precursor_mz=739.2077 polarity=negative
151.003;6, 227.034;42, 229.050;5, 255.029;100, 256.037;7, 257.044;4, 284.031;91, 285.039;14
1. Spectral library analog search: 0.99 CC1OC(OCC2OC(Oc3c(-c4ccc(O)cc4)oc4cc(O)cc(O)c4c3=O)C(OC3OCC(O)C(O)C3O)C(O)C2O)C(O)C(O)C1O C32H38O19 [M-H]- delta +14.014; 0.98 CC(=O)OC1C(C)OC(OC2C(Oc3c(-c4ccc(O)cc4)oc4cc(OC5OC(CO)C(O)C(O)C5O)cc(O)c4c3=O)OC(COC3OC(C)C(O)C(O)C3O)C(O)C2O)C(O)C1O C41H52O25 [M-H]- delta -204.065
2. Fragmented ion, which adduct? [M-H]-
3. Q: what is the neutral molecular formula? C33H40O19
4. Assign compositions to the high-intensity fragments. 285.039 C15H9O6-; 284.031 C15H8O6-; 257.044 C14H9O5-; 256.037 C14H8O5-; 255.029 C14H7O5-; 151.003 C7H3O4-
5. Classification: Flavonoid glycosides
6. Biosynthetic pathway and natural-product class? Shikimates and Phenylpropanoids / Flavonoids
7. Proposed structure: c1(OC2OC(COC3OC(C)C(O)C(O)C3O)C(O)C(O)C2OC2OC(C)C(O)C(O)C2O)c(-c2ccc(O)cc2)oc2cc(O)cc(O)c2c1=O
8. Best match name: Clitorin
9. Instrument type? Orbitrap ID-X
10. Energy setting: NCE 60
